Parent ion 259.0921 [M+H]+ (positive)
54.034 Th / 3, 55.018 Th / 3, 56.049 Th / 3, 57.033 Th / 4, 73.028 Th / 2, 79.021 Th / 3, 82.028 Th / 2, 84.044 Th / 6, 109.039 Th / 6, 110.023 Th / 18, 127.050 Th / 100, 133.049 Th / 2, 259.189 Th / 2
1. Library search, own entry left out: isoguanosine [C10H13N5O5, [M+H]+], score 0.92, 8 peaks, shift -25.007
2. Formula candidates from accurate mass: C10H14N2O6 (-1.4 ppm), C9H9F3N6 (+2.9 ppm), C16H12F2O (-3.1 ppm); 14 CHNOPSFCl formulas within 5 ppm
3. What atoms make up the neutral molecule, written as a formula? C10H14N2O6
4. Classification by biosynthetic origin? Carbohydrates > Nucleosides
5. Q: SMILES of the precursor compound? Cc1cn(C2OC(CO)C(O)C2O)c(=O)[nH]c1=O
6. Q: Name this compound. 5-Methyluridine
7. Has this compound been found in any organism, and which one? Ctenodiscus crispatus
8. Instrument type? Orbitrap ID-X
9. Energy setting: NCE 15/20/60 merged
